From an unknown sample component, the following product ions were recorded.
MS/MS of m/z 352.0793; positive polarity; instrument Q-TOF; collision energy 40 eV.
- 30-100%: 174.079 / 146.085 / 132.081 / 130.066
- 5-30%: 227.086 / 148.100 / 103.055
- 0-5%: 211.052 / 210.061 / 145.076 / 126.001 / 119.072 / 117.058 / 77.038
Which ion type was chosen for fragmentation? [M+H]+
Predicted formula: C15H17N3O3S2
Assigned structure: CS(=O)(=O)Nc1cccc2c1CCN(C(=O)Nc1ccsc1)C2
